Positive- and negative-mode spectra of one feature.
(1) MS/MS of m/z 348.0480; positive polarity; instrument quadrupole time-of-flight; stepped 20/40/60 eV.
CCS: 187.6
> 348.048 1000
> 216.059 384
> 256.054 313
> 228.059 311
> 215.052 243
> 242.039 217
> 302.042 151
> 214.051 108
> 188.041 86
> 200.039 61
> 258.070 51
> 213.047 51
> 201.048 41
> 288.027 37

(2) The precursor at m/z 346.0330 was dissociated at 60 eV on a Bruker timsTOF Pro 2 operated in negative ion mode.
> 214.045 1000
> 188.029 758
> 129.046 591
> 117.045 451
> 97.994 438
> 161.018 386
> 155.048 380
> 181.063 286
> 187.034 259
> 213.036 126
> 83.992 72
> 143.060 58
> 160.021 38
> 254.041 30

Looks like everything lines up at 347.0407 from 348.0480 as [M+H]+; 347.0403 from 346.0330 as [M-H]- neutral.
{"formula": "C15H13N3O3S2", "fragments": "from the [M-H]- precursor, 254.041 C13H8N3OS-; 214.045 C11H8N3S-; 83.992 C3H2NS-", "smiles": "N(C(=O)CSCC(=O)O)c1ccc(-c2cn3ccsc3n2)cc1"}
